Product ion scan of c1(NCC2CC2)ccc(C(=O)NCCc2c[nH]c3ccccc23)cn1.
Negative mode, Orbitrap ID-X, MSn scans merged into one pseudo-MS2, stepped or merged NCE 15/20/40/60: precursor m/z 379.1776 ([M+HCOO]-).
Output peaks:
x = np.array([41.998, 44.998, 147.093, 190.099, 333.172])
h = np.array([49, 43, 2, 26, 100])
ann = ["CNO-", "", "C9H11N2-", "C10H12N3O-", "C20H21N4O-"]
